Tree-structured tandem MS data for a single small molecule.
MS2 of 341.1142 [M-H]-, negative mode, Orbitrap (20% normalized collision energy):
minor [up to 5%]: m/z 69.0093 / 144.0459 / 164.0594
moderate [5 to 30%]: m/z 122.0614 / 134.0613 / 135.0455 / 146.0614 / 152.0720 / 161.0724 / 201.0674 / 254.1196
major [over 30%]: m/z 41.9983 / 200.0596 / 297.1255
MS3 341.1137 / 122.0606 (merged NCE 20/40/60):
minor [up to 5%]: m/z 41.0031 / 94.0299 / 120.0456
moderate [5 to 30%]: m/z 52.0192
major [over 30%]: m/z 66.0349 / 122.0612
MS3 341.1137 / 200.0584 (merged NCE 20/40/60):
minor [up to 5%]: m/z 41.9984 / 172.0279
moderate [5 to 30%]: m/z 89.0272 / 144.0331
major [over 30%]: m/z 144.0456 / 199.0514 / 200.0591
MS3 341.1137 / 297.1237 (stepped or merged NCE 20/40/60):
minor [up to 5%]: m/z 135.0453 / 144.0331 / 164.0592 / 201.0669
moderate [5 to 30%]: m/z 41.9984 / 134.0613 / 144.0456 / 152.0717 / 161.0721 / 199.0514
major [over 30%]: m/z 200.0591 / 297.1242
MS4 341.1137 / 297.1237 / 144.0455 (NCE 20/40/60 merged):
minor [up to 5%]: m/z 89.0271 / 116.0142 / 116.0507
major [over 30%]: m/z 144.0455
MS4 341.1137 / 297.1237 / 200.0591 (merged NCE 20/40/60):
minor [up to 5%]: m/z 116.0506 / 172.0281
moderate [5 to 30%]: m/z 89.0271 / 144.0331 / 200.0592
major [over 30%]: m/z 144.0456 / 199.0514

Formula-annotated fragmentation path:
C18H17N2O5-, minus C11H9NO4 gives C7H8NO-
C18H17N2O5-, minus C7H9O3 gives C11H8N2O2-
C18H17N2O5-, minus CO2 gives C17H17N2O3-, minus C8H11NO2 gives C9H6NO-
C18H17N2O5-, minus CO2 gives C17H17N2O3-, minus C6H9O gives C11H8N2O2-
1. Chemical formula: C18H18N2O5
2. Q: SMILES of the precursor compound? O=C(NC(C(=O)O)c1ccc2c(c1)CCO2)c1noc2c1CCCC2
